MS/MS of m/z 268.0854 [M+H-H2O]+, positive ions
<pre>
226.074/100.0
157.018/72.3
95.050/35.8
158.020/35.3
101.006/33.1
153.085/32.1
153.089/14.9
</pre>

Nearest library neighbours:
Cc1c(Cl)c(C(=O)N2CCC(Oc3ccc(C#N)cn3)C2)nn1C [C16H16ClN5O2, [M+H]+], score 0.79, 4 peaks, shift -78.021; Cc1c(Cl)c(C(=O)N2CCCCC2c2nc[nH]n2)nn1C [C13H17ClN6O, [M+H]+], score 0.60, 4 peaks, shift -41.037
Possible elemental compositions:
C12H16ClN3O3 (+2.3 ppm), C11H16N3O4P (+3.0 ppm), C11H13F2N5S (+9.5 ppm); 30 CHNOPSFCl formulas within 10 ppm
Predicted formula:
C12H16ClN3O3
What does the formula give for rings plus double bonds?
6
Deduced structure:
CCn1ncc(Cl)c1C(=O)NC1(CC(=O)O)CCC1
Instrument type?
Bruker timsTOF Pro 2
Collision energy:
20 eV
CCS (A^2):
154.9
